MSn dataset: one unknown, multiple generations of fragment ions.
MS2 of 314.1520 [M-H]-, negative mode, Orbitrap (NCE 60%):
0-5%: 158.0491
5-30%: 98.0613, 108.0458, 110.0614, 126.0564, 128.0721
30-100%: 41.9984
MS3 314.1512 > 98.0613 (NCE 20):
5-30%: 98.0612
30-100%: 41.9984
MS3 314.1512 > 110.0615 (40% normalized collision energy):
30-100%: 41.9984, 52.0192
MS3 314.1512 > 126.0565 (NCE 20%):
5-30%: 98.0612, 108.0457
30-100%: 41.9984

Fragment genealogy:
C17H20N3O3- -(C12H12N2O2)-> C5H8NO-
C17H20N3O3- -(C11H12N2O2)-> C6H8NO-
C17H20N3O3- -(C11H12N2O)-> C6H8NO2-
Formula: C17H21N3O3
Smiles: COc1ccc2ccc(NCC3(C(N)=O)CCOCC3)nc2c1
